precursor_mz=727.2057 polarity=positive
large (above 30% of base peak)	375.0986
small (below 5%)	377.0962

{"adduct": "[2M+Na]+", "neutral_mass": "352.1091", "formula": "C19H17ClN4O", "instrument": "Bruker timsTOF Pro 2", "collision_energy": "20 eV", "ccs": "289.1"}
